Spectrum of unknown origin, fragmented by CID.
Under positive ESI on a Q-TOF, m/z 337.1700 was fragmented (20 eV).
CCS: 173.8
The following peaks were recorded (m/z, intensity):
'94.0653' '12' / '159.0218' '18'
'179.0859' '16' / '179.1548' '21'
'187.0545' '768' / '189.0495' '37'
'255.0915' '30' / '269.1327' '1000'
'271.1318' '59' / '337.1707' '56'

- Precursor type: [M+H]+
- Chemical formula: C16H24N4O2S
- Best-matching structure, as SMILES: Cc1nc(S(=O)(=O)CCn2cccn2)n(C2CCCCC2)c1C
